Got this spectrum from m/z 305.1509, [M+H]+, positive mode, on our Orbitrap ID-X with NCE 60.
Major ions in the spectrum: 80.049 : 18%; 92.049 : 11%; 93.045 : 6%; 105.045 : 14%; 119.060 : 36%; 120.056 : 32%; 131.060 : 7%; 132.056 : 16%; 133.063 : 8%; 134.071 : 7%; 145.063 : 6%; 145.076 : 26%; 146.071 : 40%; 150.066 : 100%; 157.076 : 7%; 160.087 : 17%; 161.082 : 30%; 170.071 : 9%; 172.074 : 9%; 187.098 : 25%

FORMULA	C17H16N6
SMILES	Cc1cc2c(N3CC(n4cnc5ccccc54)C3)nccn2n1
